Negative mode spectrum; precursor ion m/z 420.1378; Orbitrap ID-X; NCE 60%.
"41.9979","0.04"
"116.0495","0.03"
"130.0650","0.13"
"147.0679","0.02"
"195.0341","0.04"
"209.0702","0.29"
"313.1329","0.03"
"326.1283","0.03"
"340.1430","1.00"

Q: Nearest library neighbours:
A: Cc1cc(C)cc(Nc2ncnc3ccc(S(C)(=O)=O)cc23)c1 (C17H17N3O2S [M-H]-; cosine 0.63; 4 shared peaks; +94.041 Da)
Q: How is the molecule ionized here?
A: [M-H]-
Q: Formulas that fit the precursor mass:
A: C26H19F4N (-0.7 ppm), C23H23N3O3S (-2.2 ppm), C19H25ClN5O2P (+3.9 ppm); 88 CHNOPSFCl formulas within 5 ppm
Q: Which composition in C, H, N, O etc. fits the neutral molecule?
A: C23H23N3O3S
Q: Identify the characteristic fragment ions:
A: 41.9979 = cyanate
Q: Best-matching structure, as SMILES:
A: CS(=O)(=O)N1CCCc2cc(C(=O)Nc3ccc(Cc4ccncc4)cc3)ccc21
